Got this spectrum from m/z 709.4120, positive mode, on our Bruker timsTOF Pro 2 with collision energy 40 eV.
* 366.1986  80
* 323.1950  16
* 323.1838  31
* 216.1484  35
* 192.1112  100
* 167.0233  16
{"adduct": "[2M+Na]+", "formula": "C17H25N7O", "smiles": "CCC(Nc1nnnn1-c1ccccc1)C(=O)N1CCC(CNC)C1"}
